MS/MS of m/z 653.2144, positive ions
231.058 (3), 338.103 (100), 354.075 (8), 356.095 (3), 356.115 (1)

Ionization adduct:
[2M+Na]+
What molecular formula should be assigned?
C15H14FN5O2
Structure, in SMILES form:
CC(C)n1nnnc1-c1ccc(NC(=O)c2ccoc2)cc1F
Instrument:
Bruker timsTOF Pro 2
Which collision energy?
20/40/60 eV combined
Collision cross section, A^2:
251.5
